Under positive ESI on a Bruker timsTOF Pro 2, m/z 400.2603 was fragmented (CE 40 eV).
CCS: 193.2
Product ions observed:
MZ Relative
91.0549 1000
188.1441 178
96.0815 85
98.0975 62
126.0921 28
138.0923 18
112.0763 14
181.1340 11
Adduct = [M+H]+
Formula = C23H33N3O3
Smiles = O=C(OCc1ccccc1)N1CCC(CN2CCCN(C(=O)C3CC3)CC2)CC1
